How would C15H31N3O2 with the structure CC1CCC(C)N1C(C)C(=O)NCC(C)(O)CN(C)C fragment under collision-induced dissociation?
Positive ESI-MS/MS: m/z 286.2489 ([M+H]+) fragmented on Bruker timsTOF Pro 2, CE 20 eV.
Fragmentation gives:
86.097 | 4; 98.097 | 3; 115.124 | 40; 126.128 | 100; 143.118 | 2; 172.134 | 11; 268.239 | 21; 286.250 | 75
